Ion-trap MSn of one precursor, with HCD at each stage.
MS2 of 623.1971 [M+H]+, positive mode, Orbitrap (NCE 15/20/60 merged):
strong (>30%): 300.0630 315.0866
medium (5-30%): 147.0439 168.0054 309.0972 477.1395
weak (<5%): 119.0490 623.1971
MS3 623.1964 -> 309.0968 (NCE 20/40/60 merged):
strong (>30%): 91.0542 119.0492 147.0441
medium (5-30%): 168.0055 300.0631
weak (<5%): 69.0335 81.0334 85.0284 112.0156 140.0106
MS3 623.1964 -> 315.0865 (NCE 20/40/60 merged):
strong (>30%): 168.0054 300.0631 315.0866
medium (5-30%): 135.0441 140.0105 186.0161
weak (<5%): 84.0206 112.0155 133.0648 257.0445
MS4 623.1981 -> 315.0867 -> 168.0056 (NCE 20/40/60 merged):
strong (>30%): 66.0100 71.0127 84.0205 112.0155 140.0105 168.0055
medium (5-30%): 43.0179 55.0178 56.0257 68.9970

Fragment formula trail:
C29H35O15+ -(C14H18O8)-> C15H17O7+
C29H35O15+ -(C12H20O9)-> C17H15O6+ -(C10H11O)-> C7H4O5+
1. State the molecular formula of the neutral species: C29H34O15
2. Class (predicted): Phenylpropanoids and polyketides > Flavonoids > Flavonoid glycosides
3. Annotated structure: COc1ccc(-c2cc(=O)c3c(O)c(OC)c(OC4OC(CO)C(O)C(O)C4OC4OC(C)C(O)C(O)C4O)cc3o2)cc1
